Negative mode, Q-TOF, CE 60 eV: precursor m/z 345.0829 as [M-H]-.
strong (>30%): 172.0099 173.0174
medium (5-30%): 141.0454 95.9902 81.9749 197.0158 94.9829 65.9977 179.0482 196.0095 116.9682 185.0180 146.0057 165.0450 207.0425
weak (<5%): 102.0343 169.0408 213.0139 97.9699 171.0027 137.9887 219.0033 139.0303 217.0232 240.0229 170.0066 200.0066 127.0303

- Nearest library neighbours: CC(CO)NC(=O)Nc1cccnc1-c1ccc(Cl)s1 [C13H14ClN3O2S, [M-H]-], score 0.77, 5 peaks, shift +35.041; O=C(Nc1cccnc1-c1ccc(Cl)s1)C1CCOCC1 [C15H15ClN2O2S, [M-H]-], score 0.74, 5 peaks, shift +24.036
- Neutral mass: 346.0900
- Candidate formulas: C16H15FN4O2S (+0.6 ppm), C15H22O5S2 (-2.0 ppm), C9H19ClN4O8 (+3.0 ppm), C19H20ClO2P (+3.6 ppm), C9H17F6N2O3P (+6.0 ppm); 101 CHNOPSFCl formulas within 10 ppm
- Best-fit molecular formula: C16H15FN4O2S
- Groups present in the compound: amide; benzene ring; pyrimidine; aryl fluoride
- Report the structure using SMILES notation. c1cccc(F)c1-c1nsc2c(=O)[nH]c(CC(=O)NCCC)nc12
